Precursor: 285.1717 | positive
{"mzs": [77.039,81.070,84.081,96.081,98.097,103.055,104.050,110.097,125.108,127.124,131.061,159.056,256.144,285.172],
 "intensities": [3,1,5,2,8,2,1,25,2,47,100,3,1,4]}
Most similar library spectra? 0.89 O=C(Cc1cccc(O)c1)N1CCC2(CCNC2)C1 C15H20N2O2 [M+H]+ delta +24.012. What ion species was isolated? [M+H]+. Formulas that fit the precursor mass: C16H20N4O (+2.5 ppm), C12H25FO6 (+3.2 ppm), C11H20F4N4 (+7.1 ppm), C15H24O5 (+7.2 ppm), C13H24N4OS (-9.4 ppm); 16 CHNOPSFCl formulas within 10 ppm. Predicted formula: C16H20N4O. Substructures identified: amide; secondary amine; benzene ring; piperidine; pyrrolidine; pyrazole. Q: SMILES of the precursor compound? O=C(Cc1ccc2cn[nH]c2c1)N1CCCC2CNCC21. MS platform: Bruker timsTOF Pro 2. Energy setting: 40 eV. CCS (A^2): 170.1.
